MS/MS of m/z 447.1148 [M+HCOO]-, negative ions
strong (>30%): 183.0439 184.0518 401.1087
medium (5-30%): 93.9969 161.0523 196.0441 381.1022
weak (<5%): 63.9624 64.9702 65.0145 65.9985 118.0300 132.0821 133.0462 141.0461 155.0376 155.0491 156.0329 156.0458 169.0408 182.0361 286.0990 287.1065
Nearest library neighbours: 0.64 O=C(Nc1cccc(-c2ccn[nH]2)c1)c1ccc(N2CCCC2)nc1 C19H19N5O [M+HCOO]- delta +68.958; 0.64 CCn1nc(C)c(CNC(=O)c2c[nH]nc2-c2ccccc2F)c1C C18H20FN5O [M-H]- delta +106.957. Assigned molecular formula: C19H19FN4O3S. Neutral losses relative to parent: CH2O2 (formic acid from the adduct) to 401.1087. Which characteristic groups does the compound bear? amide, sulfonamide, benzene ring, pyrazole, aryl fluoride. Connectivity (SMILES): CNS(=O)(=O)c1cccc(C(C)NC(=O)c2cn[nH]c2-c2ccccc2F)c1. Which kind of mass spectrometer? Orbitrap ID-X, MSn scans merged into one pseudo-MS2. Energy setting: merged NCE 15/20/40/60.
